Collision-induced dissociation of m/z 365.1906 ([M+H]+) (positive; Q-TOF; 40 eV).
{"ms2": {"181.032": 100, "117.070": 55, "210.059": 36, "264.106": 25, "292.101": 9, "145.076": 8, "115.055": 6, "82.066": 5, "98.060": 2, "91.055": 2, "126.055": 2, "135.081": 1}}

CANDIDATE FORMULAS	C17H22F2N6O (+2.8 ppm), C19H28N2O3S (+3.5 ppm), C24H28OS (-7.6 ppm); 53 CHNOPSFCl formulas within 10 ppm
FORMULA	C19H28N2O3S
PRECURSOR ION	C19H29N2O3S+
DIAGNOSTIC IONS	91.055 = benzyl/tropylium
NAME	N-tert-butyl-1-(2,3-dihydro-1H-indene-5-sulfonyl)piperidine-4-carboxamide
SMILES	CC(C)(C)NC(=O)C1CCN(S(=O)(=O)c2ccc3c(c2)CCC3)CC1
